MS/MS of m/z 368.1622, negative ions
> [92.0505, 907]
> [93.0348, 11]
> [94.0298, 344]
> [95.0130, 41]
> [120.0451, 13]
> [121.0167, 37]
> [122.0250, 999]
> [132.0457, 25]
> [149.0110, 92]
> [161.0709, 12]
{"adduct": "[M-H]-", "neutral_mass": "369.1689", "formula": "C20H23N3O4", "fragments": "149.0110 C7H3NO3-, 122.0250 C6H4NO2-, 121.0167 C6H3NO2-, 94.0298 C5H4NO-, 92.0505 C6H6N-", "smiles": "CCN(CC(=O)Nc1ccccc1)CC(=O)Nc1ccc2c(c1)OCCO2", "name": "2-({[(2,3-dihydro-1,4-benzodioxin-6-yl)carbamoyl]methyl}(ethyl)amino)-N-phenylacetamide", "instrument": "Bruker timsTOF Pro 2", "collision_energy": "60 eV", "ccs": "194.8"}
